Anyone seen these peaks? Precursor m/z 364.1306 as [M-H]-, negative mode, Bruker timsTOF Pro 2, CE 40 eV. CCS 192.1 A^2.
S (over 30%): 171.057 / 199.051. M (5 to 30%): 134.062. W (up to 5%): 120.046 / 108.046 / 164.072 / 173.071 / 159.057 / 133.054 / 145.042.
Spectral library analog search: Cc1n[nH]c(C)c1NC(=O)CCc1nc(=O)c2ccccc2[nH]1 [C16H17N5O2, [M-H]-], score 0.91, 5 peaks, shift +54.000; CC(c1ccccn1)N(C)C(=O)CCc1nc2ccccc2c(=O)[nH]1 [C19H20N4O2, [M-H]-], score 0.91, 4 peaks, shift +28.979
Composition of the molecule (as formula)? C20H19N3O4
Determine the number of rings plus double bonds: 13
Key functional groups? amide, benzene ring, pyrimidine
Predicted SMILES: O=C(CCc1nc2ccccc2c(=O)[nH]1)Nc1ccc2c(c1)OCCCO2
